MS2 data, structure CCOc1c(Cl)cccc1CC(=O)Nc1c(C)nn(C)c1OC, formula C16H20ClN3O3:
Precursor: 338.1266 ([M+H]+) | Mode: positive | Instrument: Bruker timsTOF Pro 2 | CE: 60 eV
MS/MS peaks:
big peaks [above 30% of base peak]: 77.039 [C6H5+] 141.010 [C7H6ClO+] 153.054 168.077 [C7H10N3O2+]
mid-size peaks [5-30%]: 69.045 97.064 109.040 [C5H5N2O+] 111.056 [C5H7N2O+] 113.016 [C6H6Cl+] 125.015 [C7H6Cl+] 125.035 126.067 [C5H8N3O+] 127.074 136.051 [C6H6N3O+] 140.082 [C6H10N3O+]
CCS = 176.9
